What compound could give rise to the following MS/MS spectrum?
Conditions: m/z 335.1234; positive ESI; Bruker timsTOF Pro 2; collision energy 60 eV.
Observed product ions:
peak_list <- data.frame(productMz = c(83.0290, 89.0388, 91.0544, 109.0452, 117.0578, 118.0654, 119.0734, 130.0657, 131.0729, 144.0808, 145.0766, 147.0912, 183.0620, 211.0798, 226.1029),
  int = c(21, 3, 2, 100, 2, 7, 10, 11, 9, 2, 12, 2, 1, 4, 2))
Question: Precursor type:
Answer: [M+H]+
Question: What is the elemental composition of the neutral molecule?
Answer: C17H19FN2O2S
Question: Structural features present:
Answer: aniline nitrogen; sulfonamide; benzene ring; aryl fluoride
Question: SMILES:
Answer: CS(=O)(=O)N1CCc2c(cccc2NCc2cccc(F)c2)C1
